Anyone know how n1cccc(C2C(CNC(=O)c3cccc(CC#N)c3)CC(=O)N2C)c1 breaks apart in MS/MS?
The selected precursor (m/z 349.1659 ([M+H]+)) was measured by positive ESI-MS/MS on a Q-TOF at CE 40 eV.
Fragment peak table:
major (over 30%): [144.0447 [C9H6NO+]]
moderate (5 to 30%): [116.0497 [C8H6N+] 146.0597 [C9H8NO+] 177.1022 [C10H13N2O+]]
minor (up to 5%): [89.0385 [C7H5+] 118.0653 [C8H8N+] 130.0653 [C9H8N+] 132.0807 [C9H10N+]]
Collision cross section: 180.9
